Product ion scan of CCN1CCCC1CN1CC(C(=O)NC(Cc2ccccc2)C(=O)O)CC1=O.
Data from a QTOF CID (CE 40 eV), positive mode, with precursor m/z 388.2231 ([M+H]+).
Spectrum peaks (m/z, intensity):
112.1123 100
388.2244 87
241.1556 50
98.0966 15
84.0809 10
342.2184 9
214.0873 6
195.1496 6
243.1137 5
120.0812 4
386.2074 3
96.0813 3
231.1133 2
260.0920 2
141.1393 2
110.0967 2
